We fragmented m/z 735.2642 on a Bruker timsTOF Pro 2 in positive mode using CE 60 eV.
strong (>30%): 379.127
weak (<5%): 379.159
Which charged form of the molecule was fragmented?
[2M+Na]+
Determine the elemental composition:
C19H20N2O5
Which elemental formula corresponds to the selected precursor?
C38H40N4NaO10+
Assign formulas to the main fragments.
379.127 C19H20N2NaO5+
